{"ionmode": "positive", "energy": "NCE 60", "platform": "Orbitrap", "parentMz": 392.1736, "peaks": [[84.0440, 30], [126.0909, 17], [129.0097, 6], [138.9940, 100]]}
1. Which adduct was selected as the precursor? [M+H]+
2. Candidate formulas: C20H26ClN3O3 (+0.1 ppm), C16H27FN3O5P (-2.3 ppm), C18H30FNO3S2 (+3.1 ppm); 47 CHNOPSFCl formulas within 5 ppm
3. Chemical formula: C20H26ClN3O3
4. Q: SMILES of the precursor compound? CC(C)N1CC(NC(=O)C2CCCN(C(=O)c3ccc(Cl)cc3)C2)CC1=O
